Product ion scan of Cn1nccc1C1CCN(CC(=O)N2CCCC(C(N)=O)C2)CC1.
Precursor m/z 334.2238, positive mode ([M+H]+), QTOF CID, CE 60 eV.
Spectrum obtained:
**>30%** 107.061 [C6H7N2+], 123.056 [C6H7N2O+], 135.092 [C8H11N2+], 137.108 [C8H13N2+], 163.124 [C10H15N2+]
**5-30%** 95.061 [C5H7N2+], 121.077 [C7H9N2+], 178.134 [C10H16N3+]
Ion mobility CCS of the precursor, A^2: 185.4
